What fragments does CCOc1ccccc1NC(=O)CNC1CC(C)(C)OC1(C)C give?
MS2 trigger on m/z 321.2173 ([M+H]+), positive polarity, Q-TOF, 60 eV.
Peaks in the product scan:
(72.081,34) C4H10N+
(77.039,19) C6H5+
(80.050,35) C5H6N+
(82.065,27) C5H8N+
(84.081,25) C5H10N+
(92.050,21) C6H6N+
(93.034,16) C6H5O+
(94.065,22) C6H8N+
(100.076,29) C5H10NO+
(108.045,39) C6H6NO+
(109.053,100) C6H7NO+
(110.060,71) C6H8NO+
(120.045,20) C7H6NO+
(122.061,34) C7H8NO+
(136.040,73) C7H6NO2+
(138.092,15) C8H12NO+
